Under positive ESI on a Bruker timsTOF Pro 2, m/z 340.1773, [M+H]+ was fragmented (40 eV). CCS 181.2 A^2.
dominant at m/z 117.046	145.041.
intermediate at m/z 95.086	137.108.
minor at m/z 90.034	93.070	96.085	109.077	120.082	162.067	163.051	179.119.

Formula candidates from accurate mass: C18H21N5O2 (+1.5 ppm), C10H25N7O4S (+3.4 ppm), C13H27FN3O4P (-6.8 ppm); 34 CHNOPSFCl formulas within 10 ppm. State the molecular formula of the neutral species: C18H21N5O2. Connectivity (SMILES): Cc1nc(C2(NC(=O)c3cc4cccn4cn3)CCCCCC2)no1.
